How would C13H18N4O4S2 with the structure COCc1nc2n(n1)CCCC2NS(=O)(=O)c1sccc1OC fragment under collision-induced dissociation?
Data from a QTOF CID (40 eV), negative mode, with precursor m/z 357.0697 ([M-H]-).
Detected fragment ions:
DOMINANT (over 30%): 97.983 112.052 [C4H6N3O-] | INTERMEDIATE (5 to 30%): 113.005 [C5H5OS-] 113.008 113.011 162.952 [C4H3O3S2-] 191.981 [C5H6NO3S2-]
Ion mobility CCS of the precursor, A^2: 177.9
